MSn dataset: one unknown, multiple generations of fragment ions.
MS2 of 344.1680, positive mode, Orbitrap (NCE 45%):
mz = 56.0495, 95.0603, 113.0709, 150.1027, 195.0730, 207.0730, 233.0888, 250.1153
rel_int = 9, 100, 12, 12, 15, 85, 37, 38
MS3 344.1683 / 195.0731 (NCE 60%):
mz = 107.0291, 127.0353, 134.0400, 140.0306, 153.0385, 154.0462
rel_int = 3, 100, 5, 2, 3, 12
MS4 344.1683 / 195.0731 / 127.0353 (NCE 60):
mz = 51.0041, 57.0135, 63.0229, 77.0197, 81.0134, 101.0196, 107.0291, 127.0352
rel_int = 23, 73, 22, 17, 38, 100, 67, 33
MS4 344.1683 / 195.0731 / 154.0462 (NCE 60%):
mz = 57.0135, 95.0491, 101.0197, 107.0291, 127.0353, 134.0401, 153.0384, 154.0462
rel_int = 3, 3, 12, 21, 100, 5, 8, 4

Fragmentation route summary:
C18H20F2N5+, minus C8H11N3 gives C10H9F2N2+, minus C2H3N gives C8H6F2N+
Adduct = [M+H]+
Formula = C18H19F2N5
Smiles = Cc1cn[nH]c1CNC1CCc2nc(-c3ccc(F)cc3F)cn2C1
